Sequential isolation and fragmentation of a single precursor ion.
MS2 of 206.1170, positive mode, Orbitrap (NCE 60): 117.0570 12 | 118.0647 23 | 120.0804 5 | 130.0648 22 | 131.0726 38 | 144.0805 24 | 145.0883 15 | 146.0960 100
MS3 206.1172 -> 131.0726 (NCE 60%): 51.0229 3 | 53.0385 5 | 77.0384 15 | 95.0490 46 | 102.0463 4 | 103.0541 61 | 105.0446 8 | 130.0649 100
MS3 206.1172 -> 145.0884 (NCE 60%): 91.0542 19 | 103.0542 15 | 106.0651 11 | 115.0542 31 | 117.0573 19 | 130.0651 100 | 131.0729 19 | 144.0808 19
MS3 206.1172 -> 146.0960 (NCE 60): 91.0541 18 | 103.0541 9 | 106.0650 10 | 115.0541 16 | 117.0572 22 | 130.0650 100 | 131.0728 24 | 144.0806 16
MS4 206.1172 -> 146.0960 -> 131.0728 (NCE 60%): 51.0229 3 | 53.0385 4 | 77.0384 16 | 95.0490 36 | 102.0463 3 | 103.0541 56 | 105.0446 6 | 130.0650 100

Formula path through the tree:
C12H16NO2+ -(C3H7O2)-> C9H9N+
C12H16NO2+ -(C2H5O2)-> C10H11N+
C12H16NO2+ -(C2H4O2)-> C10H12N+ -(CH3)-> C9H9N+
Adduct: [M+H]+
Formula: C12H15NO2
Smiles: CN(C)c1ccc(C2(C(=O)O)CC2)cc1
